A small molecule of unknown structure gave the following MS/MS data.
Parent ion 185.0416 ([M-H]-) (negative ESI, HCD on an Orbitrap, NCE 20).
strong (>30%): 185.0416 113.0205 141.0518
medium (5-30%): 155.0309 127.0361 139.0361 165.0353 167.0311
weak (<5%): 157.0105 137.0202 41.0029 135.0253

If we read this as [M-H]-, the neutral should be 185.0416 + 1.0073 = 186.0489 Da.
Accurate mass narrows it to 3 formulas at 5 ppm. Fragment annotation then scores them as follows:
C9H8F2O2 -1.9 ppm, 99%
C4H9ClF2N4 +2.7 ppm, 0%
C12H7FO +4.2 ppm, 1%
Result: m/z 113.0205 explained (C6H3F2-, C9H8F2O2); not explained (C12H7FO).
Top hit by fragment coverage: C9H8F2O2 [-1.9 ppm, RDBE 5]
Sub-formulas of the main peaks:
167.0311 C9H5F2O-, loss of water (H2O)
165.0353 C9H6FO2-, loss of hydrogen fluoride (FH)
141.0518 C8H7F2-, loss of carbon dioxide (CO2)
139.0361 C8H5F2-, loss of formic acid (or H2O + CO) (CH2O2)
127.0361 C7H5F2-, loss of C2H2O2
113.0205 C6H3F2-, loss of C3H4O2
Pieces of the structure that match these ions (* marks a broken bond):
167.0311 *C(=O)CCc1ccc(F)c(F)c1
141.0518 *CCc1ccc(F)c(F)c1
139.0361 *CCc1ccc(F)c(F)c1
127.0361 *Cc1ccc(F)c(F)c1
It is 3,4-Difluorohydrocinnamic acid, C9H8F2O2; SMILES string O=C(O)CCc1ccc(F)c(F)c1.
